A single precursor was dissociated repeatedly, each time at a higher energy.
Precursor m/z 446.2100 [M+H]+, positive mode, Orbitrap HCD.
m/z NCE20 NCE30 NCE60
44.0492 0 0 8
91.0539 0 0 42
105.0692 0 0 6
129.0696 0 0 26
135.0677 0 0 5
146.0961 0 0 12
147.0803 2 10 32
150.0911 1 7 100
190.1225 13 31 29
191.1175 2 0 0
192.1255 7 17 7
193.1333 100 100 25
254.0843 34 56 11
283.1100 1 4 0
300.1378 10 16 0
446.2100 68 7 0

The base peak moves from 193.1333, C11H17N2O+, at the lowest energy to 150.0911, C9H12NO+, at the highest.
FRAGMENTS	300.1378 C13H22N3O3S+; 254.0843 C12H16NO3S+; 193.1333 C11H17N2O+; 192.1255 C11H16N2O+; 190.1225 C12H16NO+; 150.0911 C9H12NO+; 147.0803 C10H11O+; 146.0961 C10H12N+
FORMULA	C23H31N3O4S
SMILES	COc1ccccc1N1CCN(S(=O)(=O)CCNC(=O)CCCc2ccccc2)CC1
